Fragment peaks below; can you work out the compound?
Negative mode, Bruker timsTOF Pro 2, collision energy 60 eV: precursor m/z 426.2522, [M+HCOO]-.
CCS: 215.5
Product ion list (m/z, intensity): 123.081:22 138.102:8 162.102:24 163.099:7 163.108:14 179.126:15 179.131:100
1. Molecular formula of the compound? C22H31N5O
2. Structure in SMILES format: c12ccccc1C(C)(C)CN(C(=O)NC1CCc3nc(C(C)C)nn3C1)CC2
